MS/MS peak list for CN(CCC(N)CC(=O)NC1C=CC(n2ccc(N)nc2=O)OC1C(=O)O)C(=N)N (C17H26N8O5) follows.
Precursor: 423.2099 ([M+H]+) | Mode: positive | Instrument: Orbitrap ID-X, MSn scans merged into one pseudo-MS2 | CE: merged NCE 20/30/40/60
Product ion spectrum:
mz,intensity,formula
53.038,281,C4H5+
74.071,425,C2H8N3+
81.033,760,C5H5O+
112.087,312,C5H10N3+
124.039,189,C6H6NO2+
154.097,249,C7H12N3O+
163.112,982,
171.124,282,C7H15N4O+
222.076,305,C11H12NO4+
312.166,999,C13H22N5O4+
345.169,844,
